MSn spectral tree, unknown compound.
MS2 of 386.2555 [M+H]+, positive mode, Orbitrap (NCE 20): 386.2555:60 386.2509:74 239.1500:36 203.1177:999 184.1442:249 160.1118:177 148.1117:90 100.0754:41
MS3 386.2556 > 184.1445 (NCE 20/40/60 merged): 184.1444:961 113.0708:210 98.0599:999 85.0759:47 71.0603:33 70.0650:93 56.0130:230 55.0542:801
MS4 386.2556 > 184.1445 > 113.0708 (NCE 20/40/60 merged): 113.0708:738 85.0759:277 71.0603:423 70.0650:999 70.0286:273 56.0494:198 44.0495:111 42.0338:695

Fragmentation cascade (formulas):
C21H32N5O2+ -(C12H14N2O)-> C9H18N3O+ -(C4H9N)-> C5H9N2O+
formula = C21H31N5O2
smiles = O=C(NCc1ccccc1N1CCCC1)N1CCN(C(=O)N2CCCC2)CC1
